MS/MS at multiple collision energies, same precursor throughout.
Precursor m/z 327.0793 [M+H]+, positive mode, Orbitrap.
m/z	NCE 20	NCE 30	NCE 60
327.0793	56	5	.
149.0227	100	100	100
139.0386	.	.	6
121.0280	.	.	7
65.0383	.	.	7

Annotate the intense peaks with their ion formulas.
149.0227 C8H5O3+
Based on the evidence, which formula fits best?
C17H14N2O3S
In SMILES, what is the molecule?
Cc1cc(C)c2nc(NC(=O)c3ccc4c(c3)OCO4)sc2c1
